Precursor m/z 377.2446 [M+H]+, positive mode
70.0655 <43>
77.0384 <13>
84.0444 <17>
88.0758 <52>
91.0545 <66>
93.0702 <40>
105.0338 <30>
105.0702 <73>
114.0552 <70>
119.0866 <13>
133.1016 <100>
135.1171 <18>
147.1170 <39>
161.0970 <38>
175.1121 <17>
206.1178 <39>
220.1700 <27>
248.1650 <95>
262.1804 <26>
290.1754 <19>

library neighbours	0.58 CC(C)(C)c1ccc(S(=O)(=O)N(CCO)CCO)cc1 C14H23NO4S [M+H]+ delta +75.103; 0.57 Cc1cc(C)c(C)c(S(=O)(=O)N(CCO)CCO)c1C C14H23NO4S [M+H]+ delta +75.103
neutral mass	376.2362
candidate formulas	C20H37ClO4 (-1.9 ppm), C19H37FN2S2 (-2.4 ppm), C21H32N2O4 (+3.0 ppm); 33 CHNOPSFCl formulas within 10 ppm
formula	C21H32N2O4
fragments	248.1650 C15H22NO2+, 206.1178 C12H16NO2+, 161.0970 C11H13O+, 147.1170 C11H15+, 133.1016 C10H13+, 114.0552 C5H8NO2+, 88.0758 C4H10NO+, 70.0655 C4H8N+
groups	amide; alcohol
smiles	CC1(O)CN(C(=O)CC23CC4CC(C2)CC(C(=O)N2CC(C)(O)C2)(C4)C3)C1
instrument	Bruker timsTOF Pro 2
collision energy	60 eV
ccs	197.3
